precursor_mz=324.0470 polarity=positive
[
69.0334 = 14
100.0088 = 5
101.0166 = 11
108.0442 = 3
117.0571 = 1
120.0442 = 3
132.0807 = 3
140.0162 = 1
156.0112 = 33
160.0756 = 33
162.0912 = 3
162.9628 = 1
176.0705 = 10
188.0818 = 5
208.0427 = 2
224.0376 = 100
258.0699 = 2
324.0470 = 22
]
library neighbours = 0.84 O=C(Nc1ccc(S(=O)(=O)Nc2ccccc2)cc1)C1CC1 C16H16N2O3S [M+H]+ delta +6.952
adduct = [M+H]+
candidate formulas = C13H13N3O3S2 (-0.3 ppm), C12H13Cl2F2N3O (-2.0 ppm), C13H11ClFN5S (-3.2 ppm), C12H8F2N5O2P (+4.2 ppm), C8H8F3N7O2S (-4.7 ppm); 43 CHNOPSFCl formulas within 5 ppm
formula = C13H13N3O3S2
fragments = 224.0376 C10H10NO3S+, 162.0912 C10H12NO+, 160.0756 C10H10NO+, 156.0112 C6H6NO2S+, 101.0166 C3H5N2S+, 100.0088 C3H4N2S+, 69.0334 C4H5O+
smiles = O=C(Nc1ccc(S(=O)(=O)Nc2nccs2)cc1)C1CC1
instrument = Orbitrap ID-X
collision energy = NCE 30%
